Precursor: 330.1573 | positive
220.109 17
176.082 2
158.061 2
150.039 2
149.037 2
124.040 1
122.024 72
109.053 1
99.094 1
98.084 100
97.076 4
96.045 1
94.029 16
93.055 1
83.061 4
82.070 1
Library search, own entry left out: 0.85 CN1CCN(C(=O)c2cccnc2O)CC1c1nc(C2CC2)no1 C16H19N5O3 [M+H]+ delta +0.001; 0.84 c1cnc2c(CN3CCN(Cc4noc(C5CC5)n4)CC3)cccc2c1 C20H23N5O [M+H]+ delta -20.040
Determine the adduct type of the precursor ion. [M+H]+
From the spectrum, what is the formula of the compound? C16H19N5O3
Best-matching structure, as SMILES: CN1CCN(C(=O)c2cncc(O)c2)CC1c1nc(C2CC2)no1
Instrument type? Bruker timsTOF Pro 2
Collision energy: 40 eV
CCS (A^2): 202.0
